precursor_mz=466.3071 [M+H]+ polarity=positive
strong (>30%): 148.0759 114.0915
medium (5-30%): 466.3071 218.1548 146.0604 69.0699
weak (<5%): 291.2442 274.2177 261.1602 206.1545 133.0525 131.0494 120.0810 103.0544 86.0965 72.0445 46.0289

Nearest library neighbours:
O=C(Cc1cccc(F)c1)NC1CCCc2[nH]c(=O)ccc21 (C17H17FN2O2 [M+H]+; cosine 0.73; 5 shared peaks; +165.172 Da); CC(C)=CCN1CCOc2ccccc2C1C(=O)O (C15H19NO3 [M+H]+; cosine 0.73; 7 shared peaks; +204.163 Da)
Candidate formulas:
C23H42F3N3OS (-0.5 ppm), C28H39N3O3 (+1.5 ppm), C20H43N5O5S (+2.9 ppm), C22H40N7O2P (+3.7 ppm); 33 CHNOPSFCl formulas within 5 ppm
Molecular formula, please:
C28H39N3O3
Q: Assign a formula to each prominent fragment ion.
218.1548 C14H20NO+, 206.1545 C13H20NO+, 148.0759 C9H10NO+, 146.0604 C9H8NO+, 120.0810 C8H10N+, 114.0915 C6H12NO+, 69.0699 C5H9+
Ring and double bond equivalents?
11
Any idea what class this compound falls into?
Organoheterocyclic compounds > Piperidines > Phenylpiperidines
SMILES:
CC(C)C(CN1CCC(C)(c2cccc(O)c2)C(C)C1)NC(=O)C1Cc2ccc(O)cc2CN1
What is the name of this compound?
JDTic
MS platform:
Orbitrap ID-X
CE:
stepped or merged NCE 20/45/60
